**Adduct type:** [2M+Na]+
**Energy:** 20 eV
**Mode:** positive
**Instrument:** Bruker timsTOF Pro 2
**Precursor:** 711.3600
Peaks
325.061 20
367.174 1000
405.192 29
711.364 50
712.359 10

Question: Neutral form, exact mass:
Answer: 344.1848
Question: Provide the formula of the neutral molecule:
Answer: C18H24N4O3
Question: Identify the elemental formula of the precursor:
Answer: C36H48N8NaO6+
Question: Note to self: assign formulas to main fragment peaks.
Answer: 367.174 C18H24N4NaO3+
